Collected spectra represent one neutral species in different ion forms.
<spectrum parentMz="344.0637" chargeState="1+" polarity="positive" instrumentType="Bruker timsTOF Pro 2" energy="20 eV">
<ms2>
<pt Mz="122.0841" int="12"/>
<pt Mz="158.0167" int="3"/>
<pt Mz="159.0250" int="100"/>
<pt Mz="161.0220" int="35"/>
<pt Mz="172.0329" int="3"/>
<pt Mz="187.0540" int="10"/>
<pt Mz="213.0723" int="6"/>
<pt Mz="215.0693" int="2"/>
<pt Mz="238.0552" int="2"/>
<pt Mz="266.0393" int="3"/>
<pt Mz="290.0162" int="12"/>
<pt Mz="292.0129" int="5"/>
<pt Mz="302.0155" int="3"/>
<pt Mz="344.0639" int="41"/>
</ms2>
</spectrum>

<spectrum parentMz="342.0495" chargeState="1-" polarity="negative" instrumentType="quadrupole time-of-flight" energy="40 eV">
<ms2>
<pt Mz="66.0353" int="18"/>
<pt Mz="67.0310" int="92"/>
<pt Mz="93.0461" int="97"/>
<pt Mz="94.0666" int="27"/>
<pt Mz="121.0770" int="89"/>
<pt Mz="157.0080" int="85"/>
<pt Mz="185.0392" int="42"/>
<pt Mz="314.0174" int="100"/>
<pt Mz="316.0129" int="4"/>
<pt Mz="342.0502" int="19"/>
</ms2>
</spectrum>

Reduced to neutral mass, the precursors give 343.0564 from 344.0637 as [M+H]+, 343.0568 from 342.0495 as [M-H]-.
{"formula": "C14H15ClFN3O2S", "fragments": "from the [M+H]+ precursor, 290.0162 C10H10ClFN3O2S+, 266.0393 C11H9FN3O2S+, 187.0540 C7H11N2O2S+, 122.0841 C7H10N2+", "smiles": "Cc1cc(F)cc(Cl)c1NS(=O)(=O)c1ccnn1C1CCC1"}
